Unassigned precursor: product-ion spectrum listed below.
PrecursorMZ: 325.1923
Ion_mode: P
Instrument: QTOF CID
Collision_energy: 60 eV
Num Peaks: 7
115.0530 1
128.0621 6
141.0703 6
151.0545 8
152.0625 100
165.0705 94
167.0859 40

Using [M+H]+, the arithmetic 325.1923 - 1.0073 gives 324.1850 Da for M.
formula_candidates=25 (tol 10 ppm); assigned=C20H24N2O2; error=+3.8 ppm; rdbe=10
Identify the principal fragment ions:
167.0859 C13H11+, loss of C7H14N2O2
165.0705 C13H9+, loss of C7H16N2O2
141.0703 C11H9+, loss of C9H16N2O2
128.0621 C10H8+, loss of C10H17N2O2
Matched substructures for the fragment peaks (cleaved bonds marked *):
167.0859 *C(c1ccccc1)c1ccccc1
165.0705 *C(c1ccccc1)c1ccccc1
Identity: 2-[4-(diphenylmethyl)piperazin-1-yl]propanoic acid, C20H24N2O2, structure CC(C(=O)O)N1CCN(C(c2ccccc2)c2ccccc2)CC1.
